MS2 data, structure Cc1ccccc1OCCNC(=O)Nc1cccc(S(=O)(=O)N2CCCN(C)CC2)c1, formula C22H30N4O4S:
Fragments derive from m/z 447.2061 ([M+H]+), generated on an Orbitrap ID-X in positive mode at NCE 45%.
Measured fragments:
strong (>30%): 70.0649 113.1071 296.1067
medium (5-30%): 58.0649 69.0571 72.0806 82.0648 83.0727
